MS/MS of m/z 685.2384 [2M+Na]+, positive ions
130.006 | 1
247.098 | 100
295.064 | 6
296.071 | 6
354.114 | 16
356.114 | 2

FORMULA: C18H21NO3S
PRECURSOR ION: C36H42N2NaO6S2+
FRAGMENTS: 354.114 C18H21NNaO3S+; 296.071 C15H15NNaO2S+
SMILES: COCCS(=O)Cc1cccc(NC(=O)c2cccc(C)c2)c1
NAME: N-{3-[(2-methoxyethanesulfinyl)methyl]phenyl}-3-methylbenzamide
INSTRUMENT: Bruker timsTOF Pro 2
COLLISION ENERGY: 60 eV
CCS: 255.8
